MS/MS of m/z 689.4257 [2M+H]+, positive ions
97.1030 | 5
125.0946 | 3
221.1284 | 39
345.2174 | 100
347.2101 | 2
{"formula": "C20H28N2O3", "smiles": "O=C(O)c1ccc(CN2CCN(C(=O)CC3CCCCC3)CC2)cc1", "name": "4-{[4-(2-cyclohexylacetyl)piperazin-1-yl]methyl}benzoic acid", "instrument": "Bruker timsTOF Pro 2", "collision_energy": "20/40/60 eV combined", "ccs": "276.9"}
